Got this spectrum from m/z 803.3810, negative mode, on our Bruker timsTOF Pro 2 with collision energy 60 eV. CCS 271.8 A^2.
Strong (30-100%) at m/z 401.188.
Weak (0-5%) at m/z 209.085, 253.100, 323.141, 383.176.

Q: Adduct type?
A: [2M-H]-
Q: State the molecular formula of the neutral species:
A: C25H26N2O3
Q: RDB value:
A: 14
Q: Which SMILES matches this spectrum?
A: Cc1ccc(C(=O)NCc2ccc(OC(C)C)cc2)cc1NC(=O)c1ccccc1
